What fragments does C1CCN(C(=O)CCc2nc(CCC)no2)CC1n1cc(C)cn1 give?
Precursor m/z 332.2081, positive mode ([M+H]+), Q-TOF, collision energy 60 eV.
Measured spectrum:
large (over 30%): m/z 85.076 [C4H9N2+] 84.081 [C5H10N+]
medium (5 to 30%): m/z 138.091 [C8H12NO+] 125.035 [C5H5N2O2+] 111.056 [C5H7N2O+] 97.076 [C5H9N2+] 86.060 [C4H8NO+] 68.050 [C4H6N+]
small (up to 5%): m/z 110.060 [C6H8NO+] 96.081 [C6H10N+] 83.060 [C4H7N2+] 82.065 [C5H8N+]
